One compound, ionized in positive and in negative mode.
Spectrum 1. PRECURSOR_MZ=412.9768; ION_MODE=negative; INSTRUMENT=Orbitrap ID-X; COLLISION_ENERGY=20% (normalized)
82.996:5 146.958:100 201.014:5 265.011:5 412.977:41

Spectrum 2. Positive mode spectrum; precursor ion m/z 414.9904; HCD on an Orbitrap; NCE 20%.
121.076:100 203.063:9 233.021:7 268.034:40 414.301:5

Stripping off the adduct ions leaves 413.9841 from 412.9768 as [M-H]-, 413.9831 from 414.9904 as [M+H]+.
1. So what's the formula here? C15H14N2O4S4
2. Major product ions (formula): from the [M-H]- precursor, 265.011 C11H9N2O2S2-; 146.958 C4H3O2S2-; 82.996 C4H3S-
3. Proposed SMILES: Cc1cccc(NS(=O)(=O)c2cccs2)c1NS(=O)(=O)c1cccs1
